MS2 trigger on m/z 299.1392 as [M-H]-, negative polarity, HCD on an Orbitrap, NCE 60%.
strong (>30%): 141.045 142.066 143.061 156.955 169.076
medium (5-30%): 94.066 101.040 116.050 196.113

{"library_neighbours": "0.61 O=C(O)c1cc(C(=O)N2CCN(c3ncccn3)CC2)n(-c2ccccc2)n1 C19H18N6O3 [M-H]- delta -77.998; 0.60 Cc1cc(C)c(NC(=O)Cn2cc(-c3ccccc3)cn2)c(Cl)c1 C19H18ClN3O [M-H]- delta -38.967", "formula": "C17H20N2O3", "fragments": "169.076 C11H9N2-; 143.061 C9H7N2-; 141.045 C9H5N2-", "rdbe": "9", "groups": "carboxylic acid, methoxy, benzene ring, pyrazole", "smiles": "n1cc(-c2ccccc2)cn1C1(C(=O)O)CCC(OC)CC1"}
